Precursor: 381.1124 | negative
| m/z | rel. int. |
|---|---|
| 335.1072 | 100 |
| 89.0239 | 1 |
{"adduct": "[M+HCOO]-", "candidate_formulas": "C16H20N2O4S (-0.5 ppm), C11H23F2O7P (-2.2 ppm), C8H20Cl2F2N8 (-4.2 ppm), C17H16N6S (-4.5 ppm); 42 CHNOPSFCl formulas within 5 ppm", "formula": "C16H20N2O4S", "fragments": "335.1072 C16H19N2O4S-", "smiles": "CC1(C)C(=O)Nc2ccc(C(=O)N3CCC(S(C)(=O)=O)C3)cc21", "name": "5-(3-methanesulfonylpyrrolidine-1-carbonyl)-3,3-dimethyl-2,3-dihydro-1H-indol-2-one", "instrument": "Orbitrap ID-X", "collision_energy": "NCE 20"}
